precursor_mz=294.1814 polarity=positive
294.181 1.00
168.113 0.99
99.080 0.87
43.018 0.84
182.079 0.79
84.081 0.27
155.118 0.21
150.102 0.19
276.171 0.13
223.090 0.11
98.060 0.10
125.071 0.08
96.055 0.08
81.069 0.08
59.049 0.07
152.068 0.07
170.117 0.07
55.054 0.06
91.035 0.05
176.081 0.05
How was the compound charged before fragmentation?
[M+H]+
Possible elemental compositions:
C15H23N3O3 (+0.6 ppm), C13H25F2N3S (+1.4 ppm), C12H24FN3O4 (-3.3 ppm), C10H24ClN7O (+3.5 ppm), C9H24N7O2P (+4.1 ppm); 6 CHNOPSFCl formulas within 5 ppm
Based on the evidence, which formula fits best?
C15H23N3O3
Assign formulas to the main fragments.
168.113 C8H14N3O+, 150.102 C8H12N3+, 99.080 C6H11O+, 84.081 C5H10N+, 43.018 C2H3O+
Sum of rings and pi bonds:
6
Proposed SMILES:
CC1CC(C)C(C(=O)Nc2cc(C3CCCOC3)[nH]n2)O1
Instrument:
Orbitrap ID-X
Collision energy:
NCE 20/30/60 merged
